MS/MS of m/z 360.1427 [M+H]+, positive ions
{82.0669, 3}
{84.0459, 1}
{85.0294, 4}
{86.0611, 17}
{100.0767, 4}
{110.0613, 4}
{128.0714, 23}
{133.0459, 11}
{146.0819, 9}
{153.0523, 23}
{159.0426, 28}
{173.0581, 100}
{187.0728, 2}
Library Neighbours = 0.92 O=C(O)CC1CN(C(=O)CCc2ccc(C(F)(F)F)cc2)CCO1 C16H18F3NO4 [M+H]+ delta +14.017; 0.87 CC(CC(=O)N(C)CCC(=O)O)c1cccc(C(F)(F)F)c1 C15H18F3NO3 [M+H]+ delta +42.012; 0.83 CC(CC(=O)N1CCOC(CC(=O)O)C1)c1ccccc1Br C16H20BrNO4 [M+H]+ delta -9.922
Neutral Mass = 359.1344
Formula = C17H20F3NO4
Precursor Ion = C17H21F3NO4+
Fragments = 173.0581 C9H8F3+, 159.0426 C8H6F3+, 146.0819 C6H12NO3+, 128.0714 C6H10NO2+, 100.0767 C5H10NO+, 86.0611 C4H8NO+, 85.0294 C4H5O2+
Diagnostic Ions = 100.0767 = methylene-morpholinium
Smiles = CC(CC(=O)N1CCOC(CC(=O)O)C1)c1ccc(C(F)(F)F)cc1
Name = 2-(4-{3-[4-(trifluoromethyl)phenyl]butanoyl}morpholin-2-yl)acetic acid
Instrument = Bruker timsTOF Pro 2
Collision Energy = 40 eV
Ccs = 179.9
